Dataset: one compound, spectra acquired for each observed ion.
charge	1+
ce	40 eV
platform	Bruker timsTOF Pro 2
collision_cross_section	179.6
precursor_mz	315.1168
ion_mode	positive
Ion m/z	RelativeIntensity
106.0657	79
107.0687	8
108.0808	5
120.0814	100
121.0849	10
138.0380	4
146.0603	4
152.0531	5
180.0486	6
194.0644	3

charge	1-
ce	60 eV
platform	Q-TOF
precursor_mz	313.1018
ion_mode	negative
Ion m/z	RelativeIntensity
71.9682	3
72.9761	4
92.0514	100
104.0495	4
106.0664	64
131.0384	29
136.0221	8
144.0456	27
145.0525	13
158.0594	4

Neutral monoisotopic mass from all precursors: 314.1095 from 315.1168 as [M+H]+; 314.1091 from 313.1018 as [M-H]-.
Question: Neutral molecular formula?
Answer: C17H18N2O2S
Question: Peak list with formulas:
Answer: from the [M-H]- precursor, 136.0221 C7H6NS-; 131.0384 C8H5NO-; 106.0664 C7H8N-; 104.0495 C7H6N-; 92.0514 C6H6N-
Question: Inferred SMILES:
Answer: Cc1ccc(NC(=O)CSCC(=O)Nc2ccccc2)cc1
